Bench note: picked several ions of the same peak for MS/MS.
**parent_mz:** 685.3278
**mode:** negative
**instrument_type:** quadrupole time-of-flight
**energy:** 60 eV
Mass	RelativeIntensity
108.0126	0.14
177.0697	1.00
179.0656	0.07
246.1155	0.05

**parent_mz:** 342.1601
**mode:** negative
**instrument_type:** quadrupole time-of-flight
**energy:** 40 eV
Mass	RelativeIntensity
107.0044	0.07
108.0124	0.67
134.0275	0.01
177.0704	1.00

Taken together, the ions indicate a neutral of 343.1675 from 685.3278 as [2M-H]-, 343.1674 from 342.1601 as [M-H]-.
Q: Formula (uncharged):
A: C14H25N5O3S
Q: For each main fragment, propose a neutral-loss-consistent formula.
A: from the [2M-H]- precursor, 177.0697 C6H13N2O2S-, 108.0126 C2H6NO2S-
Q: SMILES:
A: O=S(=O)(NCC)C1CCN(C(=O)Nc2cnn(C(C)(C)C)c2)C1
